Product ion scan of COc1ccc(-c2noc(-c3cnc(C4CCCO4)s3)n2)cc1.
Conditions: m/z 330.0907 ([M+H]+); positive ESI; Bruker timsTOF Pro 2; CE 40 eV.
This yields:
strong (>30%): 136.0227 [C7H6NS+] 137.0303 [C7H7NS+] 147.0562 [C8H7N2O+] 269.0642
medium (5-30%): 124.0225 [C6H6NS+] 155.0409 [C7H9NOS+] 217.0343 257.0674
